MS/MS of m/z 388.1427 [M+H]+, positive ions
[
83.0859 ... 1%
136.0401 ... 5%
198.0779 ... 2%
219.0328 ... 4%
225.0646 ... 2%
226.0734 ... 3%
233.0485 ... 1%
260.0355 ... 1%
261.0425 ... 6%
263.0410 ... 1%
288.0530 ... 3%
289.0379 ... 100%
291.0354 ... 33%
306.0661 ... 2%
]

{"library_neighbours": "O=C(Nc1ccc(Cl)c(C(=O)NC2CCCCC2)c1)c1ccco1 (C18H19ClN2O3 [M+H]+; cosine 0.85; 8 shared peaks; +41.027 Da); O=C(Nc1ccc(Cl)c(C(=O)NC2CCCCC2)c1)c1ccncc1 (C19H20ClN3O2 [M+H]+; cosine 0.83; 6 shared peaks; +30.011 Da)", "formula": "C20H22ClN3O3", "fragments": "289.0379 C14H10ClN2O3+; 261.0425 C13H10ClN2O2+; 219.0328 C11H8ClN2O+; 136.0401 C7H6NO2+", "smiles": "Cn1ccc(C(=O)Nc2ccc(Cl)c(C(=O)NC3CCCCC3)c2)cc1=O", "instrument": "Bruker timsTOF Pro 2", "collision_energy": "40 eV", "ccs": "190.7"}
